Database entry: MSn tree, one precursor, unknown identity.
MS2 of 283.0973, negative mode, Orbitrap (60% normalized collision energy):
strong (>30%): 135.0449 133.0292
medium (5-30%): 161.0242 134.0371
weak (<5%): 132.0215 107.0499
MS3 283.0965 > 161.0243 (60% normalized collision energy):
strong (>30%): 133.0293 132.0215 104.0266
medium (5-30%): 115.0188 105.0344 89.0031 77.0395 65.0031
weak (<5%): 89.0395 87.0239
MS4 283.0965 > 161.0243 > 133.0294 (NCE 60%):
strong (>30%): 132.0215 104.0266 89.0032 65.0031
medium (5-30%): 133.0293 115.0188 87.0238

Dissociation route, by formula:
C17H15O4- -(C8H10O)-> C9H5O3- -(CO)-> C8H5O2-
ADDUCT	[M-H]-
FORMULA	C17H16O4
CLASS	Hydroxycinnamic acids and derivatives
NAME	Caffeic acid phenethyl ester
SMILES	O=C(C=Cc1ccc(O)c(O)c1)OCCc1ccccc1
